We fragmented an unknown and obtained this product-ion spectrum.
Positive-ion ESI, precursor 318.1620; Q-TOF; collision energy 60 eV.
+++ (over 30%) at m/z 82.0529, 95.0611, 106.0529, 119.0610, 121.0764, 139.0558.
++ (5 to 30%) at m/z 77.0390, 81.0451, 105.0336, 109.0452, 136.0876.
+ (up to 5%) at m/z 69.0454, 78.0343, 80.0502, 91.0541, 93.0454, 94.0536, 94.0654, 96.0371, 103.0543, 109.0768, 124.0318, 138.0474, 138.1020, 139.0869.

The [M+H]+ assignment implies a neutral mass of 318.1620 - 1.0073 = 317.1547 Da.
Accurate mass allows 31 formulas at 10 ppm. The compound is C17H20FN3O2 (+2.4 ppm, 9 rings plus double bonds).
Breaking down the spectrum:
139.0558 C8H8FO+, loss of C9H13N3O
121.0764 C7H9N2+, loss of C10H12FNO2
109.0452 C7H6F+, loss of C10H15N3O2; fluorobenzyl
106.0529 C6H6N2+, loss of C11H15FNO2
105.0336 C7H5O+, loss of C10H16FN3O
96.0371 C6H5F+, loss of C11H16N3O2
82.0529 C4H6N2+, loss of C13H15FNO2
81.0451 C4H5N2+, loss of C13H16FNO2
77.0390 C6H5+, loss of C11H16FN3O2; phenyl
Fragment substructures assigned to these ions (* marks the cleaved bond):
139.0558 *Cc1ccc(OC)c(F)c1
121.0764 *C1CCc2nccn2C1
109.0452 *Cc1ccc(*)c(F)c1
106.0529 *CCc1nccn1C*
The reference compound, O=C(CCc1ccc(OC)c(F)c1)NC1CCc2nccn2C1, has the formula C17H20FN3O2.
